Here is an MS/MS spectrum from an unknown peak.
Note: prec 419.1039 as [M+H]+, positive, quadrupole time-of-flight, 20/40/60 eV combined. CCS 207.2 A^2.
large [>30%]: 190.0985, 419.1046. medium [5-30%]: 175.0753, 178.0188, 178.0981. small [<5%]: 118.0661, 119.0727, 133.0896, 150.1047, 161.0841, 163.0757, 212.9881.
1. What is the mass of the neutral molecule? 418.0963
2. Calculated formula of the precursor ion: C20H21Cl2N4O2+
3. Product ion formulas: 178.0981 C9H12N3O+
4. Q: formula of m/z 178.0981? C9H12N3O+
5. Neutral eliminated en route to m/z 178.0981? C11H9Cl2NO
6. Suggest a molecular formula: C20H20Cl2N4O2
7. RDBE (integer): 12
8. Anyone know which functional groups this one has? amide; benzene ring; pyridine; pyrazole; aryl chloride
9. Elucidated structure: c12nc(C)c(CNC(=O)C3CC3c3ccc(Cl)c(Cl)c3)c(C)c1c(=O)[nH]n2C
